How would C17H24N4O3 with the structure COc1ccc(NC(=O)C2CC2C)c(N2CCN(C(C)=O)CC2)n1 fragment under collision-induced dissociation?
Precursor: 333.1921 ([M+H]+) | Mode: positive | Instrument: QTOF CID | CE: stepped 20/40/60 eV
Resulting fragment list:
peak_list:
  83.0500: 21
  150.0666: 2
  151.0745: 9
  166.0984: 9
  177.0902: 2
  208.1088: 3
  209.1407: 15
  230.1294: 7
  233.1408: 3
  248.1400: 2
  251.1509: 62
  273.1721: 4
  291.1828: 7
  315.1821: 3
  333.1928: 100
CCS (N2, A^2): 181.1
